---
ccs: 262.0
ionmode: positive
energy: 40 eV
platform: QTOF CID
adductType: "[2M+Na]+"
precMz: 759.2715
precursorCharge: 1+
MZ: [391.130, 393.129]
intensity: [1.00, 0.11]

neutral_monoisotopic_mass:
368.1406
Empirical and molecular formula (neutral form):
C17H24N2O5S
Fragment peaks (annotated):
391.130 C17H24N2NaO5S+
